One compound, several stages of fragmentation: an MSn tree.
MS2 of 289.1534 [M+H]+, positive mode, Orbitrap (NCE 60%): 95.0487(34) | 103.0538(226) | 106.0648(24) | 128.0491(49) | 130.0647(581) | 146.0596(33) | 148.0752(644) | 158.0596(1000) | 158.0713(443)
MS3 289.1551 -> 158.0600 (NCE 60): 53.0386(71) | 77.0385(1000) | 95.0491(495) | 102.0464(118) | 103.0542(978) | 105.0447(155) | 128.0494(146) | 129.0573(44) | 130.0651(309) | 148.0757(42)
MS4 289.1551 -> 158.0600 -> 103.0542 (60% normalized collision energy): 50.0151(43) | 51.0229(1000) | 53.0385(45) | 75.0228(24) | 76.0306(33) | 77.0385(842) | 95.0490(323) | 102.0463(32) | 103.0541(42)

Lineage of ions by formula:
C16H21N2O3+ -(C6H13NO2)-> C10H8NO+ -(C2HNO)-> C8H7+
Formula: C16H20N2O3
Class: Organic acids and derivatives > Carboxylic acids and derivatives
Smiles: O=C(NC(C(=O)O)C(C)CC)c1ccc2c(ccn2C)c1
